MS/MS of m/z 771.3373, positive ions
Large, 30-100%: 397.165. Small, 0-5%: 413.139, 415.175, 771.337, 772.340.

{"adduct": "[2M+Na]+", "formula": "C22H22N4O2", "instrument": "Bruker timsTOF Pro 2", "collision_energy": "20 eV", "ccs": "267.8"}
